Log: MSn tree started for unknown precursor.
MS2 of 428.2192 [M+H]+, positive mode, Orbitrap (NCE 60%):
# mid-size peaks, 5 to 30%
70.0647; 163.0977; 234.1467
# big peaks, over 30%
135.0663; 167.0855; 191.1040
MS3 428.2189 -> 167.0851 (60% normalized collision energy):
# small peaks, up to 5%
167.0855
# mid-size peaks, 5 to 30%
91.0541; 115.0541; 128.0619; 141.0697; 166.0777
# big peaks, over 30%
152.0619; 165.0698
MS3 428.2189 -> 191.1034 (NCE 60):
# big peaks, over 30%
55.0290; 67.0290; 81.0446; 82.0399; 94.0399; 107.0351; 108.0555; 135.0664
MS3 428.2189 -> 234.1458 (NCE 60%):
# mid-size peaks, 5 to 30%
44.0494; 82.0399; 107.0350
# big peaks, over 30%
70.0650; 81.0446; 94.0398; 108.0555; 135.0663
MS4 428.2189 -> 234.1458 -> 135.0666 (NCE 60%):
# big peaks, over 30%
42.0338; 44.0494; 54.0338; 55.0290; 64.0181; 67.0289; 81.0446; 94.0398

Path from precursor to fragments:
C24H26N7O+ -(C11H15N7O)-> C13H11+
C24H26N7O+ -(C16H15NO)-> C8H11N6+
C24H26N7O+ -(C14H10O)-> C10H16N7+
formula	C24H25N7O
smiles	CCn1nnc2c(N3CCN(C(=O)Cc4ccc(-c5ccccc5)cc4)CC3)ncnc21
